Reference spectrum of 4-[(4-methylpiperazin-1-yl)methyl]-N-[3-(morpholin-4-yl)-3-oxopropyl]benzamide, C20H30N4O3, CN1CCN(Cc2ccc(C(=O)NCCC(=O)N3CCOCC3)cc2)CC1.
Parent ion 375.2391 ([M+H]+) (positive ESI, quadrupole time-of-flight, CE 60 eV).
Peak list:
[70.029,175] (C3H4NO+)
[91.054,582] (C7H7+)
[105.034,160] (C7H5O+)
[114.055,332] (C5H8NO2+)
[117.057,155] (C8H7N+)
[118.042,182]
[119.049,1000] (C8H7O+)
[143.073,580] (C10H9N+)
